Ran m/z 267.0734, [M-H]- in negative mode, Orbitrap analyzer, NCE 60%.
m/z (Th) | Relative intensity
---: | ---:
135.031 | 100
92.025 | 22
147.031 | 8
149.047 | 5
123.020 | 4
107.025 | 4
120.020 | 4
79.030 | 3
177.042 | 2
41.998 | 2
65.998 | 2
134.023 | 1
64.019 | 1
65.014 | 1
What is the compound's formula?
C10H12N4O5
Which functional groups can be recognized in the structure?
phenol; alcohol; pyrazole; pyrimidine
Proposed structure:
Oc1ncnc2c1cnn2C1OC(CO)C(O)C1O
